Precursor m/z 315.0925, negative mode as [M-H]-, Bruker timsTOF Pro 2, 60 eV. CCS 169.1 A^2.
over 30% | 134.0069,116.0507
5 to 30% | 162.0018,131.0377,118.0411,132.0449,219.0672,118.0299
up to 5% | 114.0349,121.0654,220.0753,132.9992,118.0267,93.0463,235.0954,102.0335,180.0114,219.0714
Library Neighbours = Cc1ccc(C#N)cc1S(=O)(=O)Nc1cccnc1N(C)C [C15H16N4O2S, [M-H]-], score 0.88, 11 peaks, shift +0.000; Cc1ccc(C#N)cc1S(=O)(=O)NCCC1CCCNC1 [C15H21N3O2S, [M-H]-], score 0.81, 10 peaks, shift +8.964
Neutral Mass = 316.0994
Formula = C15H16N4O2S
Rdbe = 10
Smiles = Cc1cc(C#N)ccc1S(=O)(=O)Nc1cnccc1N(C)C
Name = 4-cyano-N-[4-(dimethylamino)pyridin-3-yl]-2-methylbenzene-1-sulfonamide
